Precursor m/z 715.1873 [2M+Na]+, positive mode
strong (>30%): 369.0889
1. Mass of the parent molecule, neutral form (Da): 346.0987
2. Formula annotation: C17H18N2O4S
3. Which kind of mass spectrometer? Bruker timsTOF Pro 2
4. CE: 20 eV
5. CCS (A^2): 254.7
